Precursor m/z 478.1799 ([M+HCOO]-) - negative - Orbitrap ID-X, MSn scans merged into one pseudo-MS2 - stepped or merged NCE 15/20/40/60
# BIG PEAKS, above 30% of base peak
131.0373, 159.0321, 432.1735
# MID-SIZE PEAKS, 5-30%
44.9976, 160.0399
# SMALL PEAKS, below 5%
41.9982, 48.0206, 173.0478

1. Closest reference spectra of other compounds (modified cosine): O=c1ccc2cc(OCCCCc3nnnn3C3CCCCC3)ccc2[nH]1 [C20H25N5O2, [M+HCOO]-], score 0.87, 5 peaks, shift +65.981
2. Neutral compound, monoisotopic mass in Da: 433.1824
3. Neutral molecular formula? C25H27N3O2S
4. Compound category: Piperazines
5. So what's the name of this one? Brexpiprazole
6. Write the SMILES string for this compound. O=c1ccc2ccc(OCCCCN3CCN(c4cccc5sccc45)CC3)cc2[nH]1
